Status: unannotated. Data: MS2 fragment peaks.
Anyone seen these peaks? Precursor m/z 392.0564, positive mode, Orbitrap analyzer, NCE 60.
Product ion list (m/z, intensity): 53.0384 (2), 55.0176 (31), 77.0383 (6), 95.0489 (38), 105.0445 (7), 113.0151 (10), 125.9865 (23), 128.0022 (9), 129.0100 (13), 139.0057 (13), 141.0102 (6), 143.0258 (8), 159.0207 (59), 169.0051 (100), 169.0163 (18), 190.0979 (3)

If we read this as [M+H]+, the neutral should be 392.0564 - 1.0073 = 391.0491 Da.
Mass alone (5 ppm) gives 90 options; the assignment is C18H15Cl2N3O3, error +0.2 ppm, RDBE 12.
Diagnostic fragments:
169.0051 C8H6ClO2+, loss of C10H10ClN3O
143.0258 C7H8ClO+, loss of C11H8ClN3O2
129.0100 C6H6ClO+, loss of C12H10ClN3O2
113.0151 C6H6Cl+, loss of C12H10ClN3O3
55.0176 C3H3O+, loss of C15H13Cl2N3O2
Fragment-to-structure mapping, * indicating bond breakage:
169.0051 *C(=O)c1ccc(Cl)c(OC)c1
143.0258 *c1ccc(Cl)c(OC)c1
129.0100 *Oc1cc(*)ccc1Cl
113.0151 *c1cccc(Cl)c1
Hence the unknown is COc1cc(C(=O)NCCc2nc(-c3cccc(Cl)c3)no2)ccc1Cl, corresponding to C18H15Cl2N3O3.
